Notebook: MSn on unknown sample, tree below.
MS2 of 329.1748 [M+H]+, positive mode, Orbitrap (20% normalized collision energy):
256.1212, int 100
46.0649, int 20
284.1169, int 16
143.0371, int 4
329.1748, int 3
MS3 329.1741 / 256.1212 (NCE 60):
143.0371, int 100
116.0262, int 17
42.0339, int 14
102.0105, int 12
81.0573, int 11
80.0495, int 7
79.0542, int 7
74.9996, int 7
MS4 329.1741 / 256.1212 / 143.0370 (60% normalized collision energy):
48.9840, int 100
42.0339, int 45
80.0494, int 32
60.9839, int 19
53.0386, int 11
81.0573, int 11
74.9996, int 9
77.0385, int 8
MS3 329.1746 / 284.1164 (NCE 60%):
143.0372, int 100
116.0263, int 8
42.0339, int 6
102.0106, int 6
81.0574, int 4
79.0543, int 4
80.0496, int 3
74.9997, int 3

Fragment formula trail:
C15H26ClN4O2+, minus C3H7NO gives C12H19ClN3O+, minus C6H11NO gives C6H8ClN2+
C15H26ClN4O2+, minus C2H7N gives C13H19ClN3O2+
1. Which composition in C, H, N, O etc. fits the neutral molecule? C15H25ClN4O2
2. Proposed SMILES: C(C(=O)NC(CC(C)C)C(=O)N(C)C)n1nc(C)c(Cl)c1C
